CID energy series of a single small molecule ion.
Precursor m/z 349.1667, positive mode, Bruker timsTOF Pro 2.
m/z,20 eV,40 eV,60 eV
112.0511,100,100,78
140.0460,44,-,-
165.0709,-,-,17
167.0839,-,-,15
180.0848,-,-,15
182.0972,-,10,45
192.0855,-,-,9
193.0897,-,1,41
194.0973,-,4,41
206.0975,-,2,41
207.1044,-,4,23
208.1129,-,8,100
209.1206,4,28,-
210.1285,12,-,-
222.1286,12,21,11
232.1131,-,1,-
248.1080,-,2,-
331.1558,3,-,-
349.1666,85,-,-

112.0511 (C4H6N3O+) is most intense at low collision energy but is overtaken by 208.1129 (C15H14N+) at high collision energy.
Fragmented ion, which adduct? [M+H]+
Determine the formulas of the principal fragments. 222.1286 C16H16N+; 210.1285 C15H16N+; 209.1206 C15H15N+; 208.1129 C15H14N+; 207.1044 C15H13N+; 206.0975 C15H12N+; 194.0973 C14H12N+; 193.0897 C14H11N+
Determine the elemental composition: C20H20N4O2
In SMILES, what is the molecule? Cn1cnn(CC(=O)N2CCCc3cc(-c4ccccc4)ccc32)c1=O
Record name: 4-methyl-1-[2-oxo-2-(6-phenyl-1,2,3,4-tetrahydroquinolin-1-yl)ethyl]-4,5-dihydro-1H-1,2,4-triazol-5-one
